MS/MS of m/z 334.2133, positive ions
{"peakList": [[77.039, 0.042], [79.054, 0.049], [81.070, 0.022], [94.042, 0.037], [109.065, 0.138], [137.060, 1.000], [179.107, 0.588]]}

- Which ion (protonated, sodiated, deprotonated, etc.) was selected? [M+H]+
- Neutral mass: 333.2052
- Molecular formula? C18H27N3O3
- If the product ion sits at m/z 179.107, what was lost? C7H13N3O
- Which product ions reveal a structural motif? 77.039 = phenyl
- Structure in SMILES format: COc1ccc(CN2CCC3C(C2)NC(=O)N3C)c(OC(C)C)c1
- Instrument: Bruker timsTOF Pro 2
- Collision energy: 20/40/60 eV combined
- Collision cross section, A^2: 177.2
